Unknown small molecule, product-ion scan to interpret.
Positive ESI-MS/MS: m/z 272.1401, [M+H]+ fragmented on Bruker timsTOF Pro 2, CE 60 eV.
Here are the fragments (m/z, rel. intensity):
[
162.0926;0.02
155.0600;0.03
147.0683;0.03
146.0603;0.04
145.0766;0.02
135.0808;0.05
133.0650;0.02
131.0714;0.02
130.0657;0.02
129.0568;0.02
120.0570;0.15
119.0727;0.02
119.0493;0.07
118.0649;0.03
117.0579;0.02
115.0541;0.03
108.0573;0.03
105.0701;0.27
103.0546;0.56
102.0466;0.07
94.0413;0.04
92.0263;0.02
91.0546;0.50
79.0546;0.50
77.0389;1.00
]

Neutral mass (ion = [M+H]+): 272.1401 - 1.0073 = 271.1328 Da.
Note: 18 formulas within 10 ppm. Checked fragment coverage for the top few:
C8H17N9S +0.2 ppm, 96%
C15H17N3O2 +2.8 ppm, 99%
C10H18ClN7 +5.9 ppm, 96%
C8H14FN9O +8.4 ppm, 99%
Fragment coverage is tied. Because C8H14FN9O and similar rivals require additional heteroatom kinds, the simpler C15H17N3O2 is chosen (+2.8 ppm; RDBE 9).
What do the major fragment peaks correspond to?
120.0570 C6H6N3+, loss of C9H12O2
119.0493 C8H7O+, loss of C7H11N3O
105.0701 C8H9+, loss of C7H9N3O2
103.0546 C8H7+, loss of C7H11N3O2
91.0546 C7H7+, loss of C8H11N3O2; benzyl/tropylium
79.0546 C6H7+, loss of C9H11N3O2
77.0389 C6H5+, loss of C9H13N3O2; phenyl
We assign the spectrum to 2-ethyl-5-{[2-(4-methoxyphenyl)ethyl]amino}-1,3-oxazole-4-carbonitrile, formula C15H17N3O2, SMILES CCc1nc(C#N)c(NCCc2ccc(OC)cc2)o1.
